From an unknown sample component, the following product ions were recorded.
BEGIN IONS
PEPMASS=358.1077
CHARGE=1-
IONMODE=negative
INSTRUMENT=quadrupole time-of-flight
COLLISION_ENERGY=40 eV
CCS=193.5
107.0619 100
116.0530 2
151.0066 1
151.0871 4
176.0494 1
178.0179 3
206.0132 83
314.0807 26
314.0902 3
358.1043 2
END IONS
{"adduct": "[M-H]-", "neutral_mass": "359.1149", "formula": "C17H18ClN5O2", "smiles": "CC1Cc2c(C(=O)NCc3cn4cc(Cl)ccc4n3)n[nH]c2C(C)O1"}
